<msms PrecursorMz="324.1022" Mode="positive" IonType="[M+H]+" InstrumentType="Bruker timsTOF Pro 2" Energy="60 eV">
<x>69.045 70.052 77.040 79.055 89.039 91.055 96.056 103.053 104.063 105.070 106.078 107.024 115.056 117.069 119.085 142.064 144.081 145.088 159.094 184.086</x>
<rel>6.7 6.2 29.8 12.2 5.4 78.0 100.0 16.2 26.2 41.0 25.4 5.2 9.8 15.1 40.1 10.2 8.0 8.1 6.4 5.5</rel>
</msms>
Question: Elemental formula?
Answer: C14H17N3O4S
Question: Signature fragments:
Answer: 77.040 = phenyl
Question: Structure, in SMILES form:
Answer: Cc1cc(C)c(S(=O)(=O)Nc2cnn(C)c2C(=O)O)c(C)c1
